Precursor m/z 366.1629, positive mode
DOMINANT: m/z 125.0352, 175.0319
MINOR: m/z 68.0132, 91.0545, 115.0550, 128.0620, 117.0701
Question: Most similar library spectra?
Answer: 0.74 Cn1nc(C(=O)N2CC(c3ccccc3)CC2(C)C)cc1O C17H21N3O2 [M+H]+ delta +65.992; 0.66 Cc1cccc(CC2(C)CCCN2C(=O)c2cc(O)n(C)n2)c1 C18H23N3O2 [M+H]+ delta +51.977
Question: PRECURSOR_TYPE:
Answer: [M+H]+
Question: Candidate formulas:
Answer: C18H21F2N3O3 (+1.4 ppm), C16H23F4N3S (+2.0 ppm), C15H25ClF5NO (+3.1 ppm); 69 CHNOPSFCl formulas within 10 ppm
Question: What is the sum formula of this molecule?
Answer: C18H21F2N3O3
Question: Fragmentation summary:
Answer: 175.0319 C6H5F2N2O2+
Question: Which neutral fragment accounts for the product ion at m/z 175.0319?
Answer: C12H17NO
Question: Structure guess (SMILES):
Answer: C(O)C1CN(C(=O)c2cc(OC(F)F)n(C)n2)CCC1c1ccccc1
Question: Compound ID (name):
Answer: [(3R,4R)-1-[5-(difluoromethoxy)-1-methyl-1H-pyrazole-3-carbonyl]-4-phenylpiperidin-3-yl]methanol
Question: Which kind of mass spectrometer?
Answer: Bruker timsTOF Pro 2
Question: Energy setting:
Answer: 60 eV
Question: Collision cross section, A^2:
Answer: 183.9
